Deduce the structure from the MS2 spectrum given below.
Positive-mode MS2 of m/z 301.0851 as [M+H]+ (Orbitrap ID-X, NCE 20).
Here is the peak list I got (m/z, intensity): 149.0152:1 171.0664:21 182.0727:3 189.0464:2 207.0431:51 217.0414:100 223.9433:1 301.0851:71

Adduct [M+H]+ -> M = 301.0851 - 1.0073 = 300.0778 Da
Mass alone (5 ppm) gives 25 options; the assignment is C15H13ClN4O, error +0.1 ppm, RDBE 11.
Assigned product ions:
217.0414 C13H10ClO+, loss of C2H4N4
207.0431 C9H8ClN4+, loss of C6H6O
171.0664 C9H7N4+, loss of C6H7ClO
The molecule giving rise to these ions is Clc1ccccc1C1CC(c2ccco2)n2ncnc2N1 (C15H13ClN4O).
